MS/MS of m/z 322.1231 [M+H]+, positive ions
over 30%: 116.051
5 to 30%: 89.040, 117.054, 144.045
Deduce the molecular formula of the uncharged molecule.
C15H19N3O3S
What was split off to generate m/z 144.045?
C6H14N2O2S
Detected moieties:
amide, sulfonamide, benzene ring, indole, piperazine
Molecular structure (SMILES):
CC1CN(C(=O)c2ccc3[nH]ccc3c2)CCN1S(C)(=O)=O
Which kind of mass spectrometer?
Bruker timsTOF Pro 2
Which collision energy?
60 eV
Collision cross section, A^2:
170.8
